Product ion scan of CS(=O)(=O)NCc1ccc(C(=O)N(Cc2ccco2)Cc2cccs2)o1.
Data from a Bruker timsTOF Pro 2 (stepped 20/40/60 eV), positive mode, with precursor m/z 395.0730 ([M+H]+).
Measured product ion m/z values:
#m/z  RA (%)
81.0340  48
97.0113  100
122.0244  18
202.0181  41
231.0441  13
311.0704  14
327.0477  12
395.0743  7
CCS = 186.3
